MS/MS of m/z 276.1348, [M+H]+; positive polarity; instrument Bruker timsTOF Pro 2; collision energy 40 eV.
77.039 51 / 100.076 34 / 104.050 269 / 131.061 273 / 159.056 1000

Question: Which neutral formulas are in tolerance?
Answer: C14H17N3O3 (+1.9 ppm), C13H22ClNO3 (-4.7 ppm), C8H19F2N3O5 (-6.4 ppm), C14H17F4N (-8.0 ppm); 16 CHNOPSFCl formulas within 10 ppm
Question: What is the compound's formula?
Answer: C14H17N3O3
Question: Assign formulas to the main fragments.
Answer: 159.056 C9H7N2O+, 131.061 C8H7N2+, 77.039 C6H5+
Question: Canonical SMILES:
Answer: Cc1cc(C(=O)N2CC(O)CC2CO)c2n[nH]cc2c1
